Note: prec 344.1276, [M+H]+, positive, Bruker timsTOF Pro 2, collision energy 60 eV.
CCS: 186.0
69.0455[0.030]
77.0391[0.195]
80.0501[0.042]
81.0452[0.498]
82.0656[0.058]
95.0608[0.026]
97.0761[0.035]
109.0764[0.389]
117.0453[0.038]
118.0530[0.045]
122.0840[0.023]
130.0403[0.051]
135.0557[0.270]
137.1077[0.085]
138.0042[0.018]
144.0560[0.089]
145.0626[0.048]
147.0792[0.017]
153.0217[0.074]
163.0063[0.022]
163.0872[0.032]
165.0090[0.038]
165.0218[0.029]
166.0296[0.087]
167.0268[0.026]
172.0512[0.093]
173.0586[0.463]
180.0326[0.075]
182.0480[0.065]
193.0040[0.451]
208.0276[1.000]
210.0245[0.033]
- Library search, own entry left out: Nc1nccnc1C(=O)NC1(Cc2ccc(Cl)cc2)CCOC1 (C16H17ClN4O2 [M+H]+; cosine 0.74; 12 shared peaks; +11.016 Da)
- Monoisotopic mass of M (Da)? 343.1200
- Formula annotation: C17H18ClN5O
- Major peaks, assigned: 208.0276 C9H7ClN3O+, 193.0040 C8H4ClN3O+, 135.0557 C7H7N2O+, 109.0764 C6H9N2+, 77.0391 C6H5+
- Signature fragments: 77.0391 = phenyl
- Structure, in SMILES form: c1ccc(Cl)c2c1nc(NC(=O)c1cc(C3CC3)nn1CC)n2C
